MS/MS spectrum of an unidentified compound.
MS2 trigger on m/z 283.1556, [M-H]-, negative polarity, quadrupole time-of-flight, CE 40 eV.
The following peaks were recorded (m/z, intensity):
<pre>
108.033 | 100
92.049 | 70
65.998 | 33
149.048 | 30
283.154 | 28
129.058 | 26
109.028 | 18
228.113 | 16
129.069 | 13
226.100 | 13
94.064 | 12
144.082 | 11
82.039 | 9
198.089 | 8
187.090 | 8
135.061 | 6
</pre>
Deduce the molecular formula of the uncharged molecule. C16H20N4O. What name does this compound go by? N-cyclopropyl-N-[(4-ethylphenyl)methyl]-5-methyl-2H-1,2,3-triazole-4-carboxamide. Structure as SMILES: CCc1ccc(CN(C(=O)c2n[nH]nc2C)C2CC2)cc1.
